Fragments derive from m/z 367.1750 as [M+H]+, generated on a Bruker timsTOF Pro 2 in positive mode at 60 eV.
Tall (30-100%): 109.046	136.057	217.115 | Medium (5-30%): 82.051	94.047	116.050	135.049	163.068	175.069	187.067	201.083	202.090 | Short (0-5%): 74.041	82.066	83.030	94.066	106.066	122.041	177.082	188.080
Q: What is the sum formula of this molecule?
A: C18H21F3N4O
Q: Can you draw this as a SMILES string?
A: C(C(=O)NCC(F)F)N1CC(C)(C)C1c1nccn1-c1ccc(F)cc1
